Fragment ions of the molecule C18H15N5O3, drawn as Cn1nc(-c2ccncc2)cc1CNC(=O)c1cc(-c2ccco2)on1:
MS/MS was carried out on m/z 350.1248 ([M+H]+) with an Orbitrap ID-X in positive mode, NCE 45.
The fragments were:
(172.0869, 14)
(173.0948, 17)
(187.0979, 3)
(188.1059, 4)
(215.0930, 100)
(350.1251, 5)
